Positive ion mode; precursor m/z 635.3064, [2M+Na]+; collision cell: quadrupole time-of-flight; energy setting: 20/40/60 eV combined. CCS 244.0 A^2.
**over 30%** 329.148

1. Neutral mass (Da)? 306.1580
2. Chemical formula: C16H22N2O4
3. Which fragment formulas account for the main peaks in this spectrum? 329.148 C16H22N2NaO4+
